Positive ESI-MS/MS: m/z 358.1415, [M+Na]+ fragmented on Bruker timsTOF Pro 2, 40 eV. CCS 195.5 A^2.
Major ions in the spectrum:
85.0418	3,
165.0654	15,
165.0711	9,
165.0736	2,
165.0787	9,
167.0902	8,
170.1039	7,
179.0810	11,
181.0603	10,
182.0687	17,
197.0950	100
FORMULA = C21H21NO3
GROUPS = amide; methoxy; benzene ring; furan
SMILES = COc1ccc(C(NC(=O)c2cc(C)oc2C)c2ccccc2)cc1
NAME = N-[(4-methoxyphenyl)(phenyl)methyl]-2,5-dimethylfuran-3-carboxamide
